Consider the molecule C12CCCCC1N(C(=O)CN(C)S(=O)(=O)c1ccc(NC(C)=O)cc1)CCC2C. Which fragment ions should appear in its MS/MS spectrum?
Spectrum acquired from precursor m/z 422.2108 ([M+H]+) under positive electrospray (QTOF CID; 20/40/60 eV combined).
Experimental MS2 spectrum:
- Small peaks: 150.0559	156.0123	162.0670	92.0504	81.0712	95.0865	154.1597
- Mid-size peaks: 108.0454	286.0867	93.0352	298.0866
- Big peaks: 198.0229	422.2115	241.0650	134.0609
Collision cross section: 207.1
